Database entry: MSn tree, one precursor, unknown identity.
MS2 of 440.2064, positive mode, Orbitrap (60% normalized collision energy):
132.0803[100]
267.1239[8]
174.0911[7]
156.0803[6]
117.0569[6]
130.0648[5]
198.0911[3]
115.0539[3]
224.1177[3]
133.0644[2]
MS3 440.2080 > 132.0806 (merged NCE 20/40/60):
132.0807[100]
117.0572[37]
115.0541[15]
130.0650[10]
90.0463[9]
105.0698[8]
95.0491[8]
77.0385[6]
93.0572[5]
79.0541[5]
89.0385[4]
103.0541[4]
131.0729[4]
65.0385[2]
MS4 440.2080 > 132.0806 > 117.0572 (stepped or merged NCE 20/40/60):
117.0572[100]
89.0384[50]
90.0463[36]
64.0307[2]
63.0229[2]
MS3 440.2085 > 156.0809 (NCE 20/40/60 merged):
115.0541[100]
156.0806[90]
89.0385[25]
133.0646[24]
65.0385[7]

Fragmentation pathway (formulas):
C26H26N5O2+ -(C17H16N4O2)-> C9H10N+ -(CH3)-> C8H7N+
C26H26N5O2+ -(C15H16N4O2)-> C11H10N+
ADDUCT: [M+H]+
FORMULA: C26H25N5O2
SMILES: CC(=O)N1CCC(NC(=O)c2cc(-c3ccccc3)nc3c2c(C)nn3C)c2ccccc21
